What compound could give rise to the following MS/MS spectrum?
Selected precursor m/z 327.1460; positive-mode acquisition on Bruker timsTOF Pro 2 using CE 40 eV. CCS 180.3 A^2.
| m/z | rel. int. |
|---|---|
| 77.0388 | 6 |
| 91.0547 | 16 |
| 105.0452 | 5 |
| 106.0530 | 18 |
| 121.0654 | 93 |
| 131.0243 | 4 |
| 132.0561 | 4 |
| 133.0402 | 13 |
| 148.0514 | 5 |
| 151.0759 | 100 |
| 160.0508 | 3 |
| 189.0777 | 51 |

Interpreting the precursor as [M+H]+ gives M = 327.1460 - 1.0073, i.e. 326.1387 Da.
The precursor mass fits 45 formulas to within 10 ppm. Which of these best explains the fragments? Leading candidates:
C14H19FN4O4 -0.9 ppm, 100%
C17H18N4O3 +2.6 ppm, 100%
C11H19N8O2P +5.7 ppm, 100%
C10H15FN10O2 +7.3 ppm, 100%
Equal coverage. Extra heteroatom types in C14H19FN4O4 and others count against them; C17H18N4O3 stands (+2.6 ppm, RDBE 11).
Reading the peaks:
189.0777 C9H9N4O+, loss of C8H10O2
151.0759 C9H11O2+, loss of C8H8N4O
148.0514 C7H6N3O+, loss of C10H13NO2
132.0561 C7H6N3+, loss of C10H13NO3
121.0654 C8H9O+, loss of C9H10N4O2; methoxybenzyl
106.0530 C6H6N2+, loss of C11H13N2O3
105.0452 C6H5N2+, loss of C11H14N2O3
91.0547 C7H7+, loss of C10H12N4O3; benzyl/tropylium
77.0388 C6H5+, loss of C11H14N4O3; phenyl
Likely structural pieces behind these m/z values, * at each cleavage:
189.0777 *CNc1cc(-c2nc(C)no2)ccn1
151.0759 *Cc1ccc(OC)cc1OC
148.0514 *c1cc(-c2nc(*)no2)ccn1
106.0530 *CNc1cc(*)ccn1
The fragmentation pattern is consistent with COc1ccc(CNc2cc(-c3nc(C)no3)ccn2)c(OC)c1, formula C17H18N4O3.
